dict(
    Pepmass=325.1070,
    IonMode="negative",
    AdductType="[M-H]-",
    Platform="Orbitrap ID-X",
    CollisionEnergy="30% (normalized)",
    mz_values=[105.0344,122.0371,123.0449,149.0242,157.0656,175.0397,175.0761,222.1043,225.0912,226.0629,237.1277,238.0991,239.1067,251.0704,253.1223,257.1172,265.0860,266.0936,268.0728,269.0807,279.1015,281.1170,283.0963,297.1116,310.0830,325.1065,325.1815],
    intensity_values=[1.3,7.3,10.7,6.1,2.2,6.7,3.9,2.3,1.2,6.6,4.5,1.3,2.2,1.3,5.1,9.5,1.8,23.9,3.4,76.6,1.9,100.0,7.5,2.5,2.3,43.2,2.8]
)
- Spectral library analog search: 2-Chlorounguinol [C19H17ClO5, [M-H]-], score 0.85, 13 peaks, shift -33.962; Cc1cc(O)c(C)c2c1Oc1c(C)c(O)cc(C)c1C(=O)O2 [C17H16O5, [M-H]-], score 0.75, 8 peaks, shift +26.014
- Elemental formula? C19H18O5
- Ion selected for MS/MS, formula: C19H17O5-
- MS2 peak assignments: 281.1170 C18H17O3-, 269.0807 C16H13O4-, 266.0936 C17H14O3-
- Losses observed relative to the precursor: CO2 (carbon dioxide) to 281.1170
- Structural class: Phenylpropanoids and polyketides > Depsides and depsidones
- NPClassifier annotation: Polyketides / Aromatic polyketides / Depsidones
- Functional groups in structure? lactone, phenol, benzene ring
- Which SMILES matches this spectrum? c1(C)cc(O)cc2c1C(=O)Oc1c(C)c(O)cc(C(C)=CC)c1O2
- Compound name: Unguinol
- In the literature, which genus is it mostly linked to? Aspergillus
